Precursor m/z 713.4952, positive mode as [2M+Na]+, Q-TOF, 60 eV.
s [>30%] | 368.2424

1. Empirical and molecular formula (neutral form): C19H31N5O
